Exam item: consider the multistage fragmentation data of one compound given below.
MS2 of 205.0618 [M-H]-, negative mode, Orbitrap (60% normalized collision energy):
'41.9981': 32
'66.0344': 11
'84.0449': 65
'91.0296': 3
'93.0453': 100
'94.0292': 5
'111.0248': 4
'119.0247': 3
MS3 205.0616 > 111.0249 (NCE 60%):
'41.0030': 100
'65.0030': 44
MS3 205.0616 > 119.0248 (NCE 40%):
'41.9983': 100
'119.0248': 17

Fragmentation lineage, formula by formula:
C10H9N2O3- -(C4H6O2)-> C6H3N2O-
1. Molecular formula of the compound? C10H10N2O3
2. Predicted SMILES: O=C(O)c1ccnc(NC(=O)C2CC2)c1
